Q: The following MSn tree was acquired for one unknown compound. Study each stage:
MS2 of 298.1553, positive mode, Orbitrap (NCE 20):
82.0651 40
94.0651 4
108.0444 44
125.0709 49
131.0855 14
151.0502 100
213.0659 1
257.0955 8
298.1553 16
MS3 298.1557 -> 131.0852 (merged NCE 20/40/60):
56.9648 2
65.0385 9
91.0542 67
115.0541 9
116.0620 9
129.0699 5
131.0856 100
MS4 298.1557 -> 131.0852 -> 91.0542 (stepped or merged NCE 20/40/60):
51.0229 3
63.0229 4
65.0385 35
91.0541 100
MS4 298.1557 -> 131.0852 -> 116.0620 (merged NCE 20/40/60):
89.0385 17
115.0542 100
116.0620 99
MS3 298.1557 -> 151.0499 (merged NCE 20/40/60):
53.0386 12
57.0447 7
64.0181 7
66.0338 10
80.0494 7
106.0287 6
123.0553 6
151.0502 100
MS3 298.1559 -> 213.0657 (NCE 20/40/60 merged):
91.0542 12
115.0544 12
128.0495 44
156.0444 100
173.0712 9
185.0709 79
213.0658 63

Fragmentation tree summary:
C17H20N3O2+ -(C7H9N3O2)-> C10H11+ -(C3H4)-> C7H7+
C17H20N3O2+ -(C7H9N3O2)-> C10H11+ -(CH3)-> C9H8+
C17H20N3O2+ -(C10H13N)-> C7H7N2O2+
Q: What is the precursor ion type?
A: [M+H]+
Q: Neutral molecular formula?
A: C17H19N3O2
Q: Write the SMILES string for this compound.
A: Cn1cc(C(N)=O)cc1C(=O)NCC1CC1c1ccccc1
